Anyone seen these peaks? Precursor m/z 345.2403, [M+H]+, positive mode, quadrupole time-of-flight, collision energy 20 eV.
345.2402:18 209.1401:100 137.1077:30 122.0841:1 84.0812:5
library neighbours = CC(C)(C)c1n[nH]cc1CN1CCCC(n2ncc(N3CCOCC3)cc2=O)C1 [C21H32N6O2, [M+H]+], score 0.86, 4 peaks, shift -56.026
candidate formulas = C18H28N6O (+1.6 ppm), C22H32O3 (-6.2 ppm), C19H33FO4 (-9.5 ppm); 18 CHNOPSFCl formulas within 10 ppm
formula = C18H28N6O
precursor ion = C18H29N6O+
rdbe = 8
smiles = C(=O)(NC)c1ccn(C2CCCN(Cc3c[nH]nc3C(C)(C)C)C2)n1
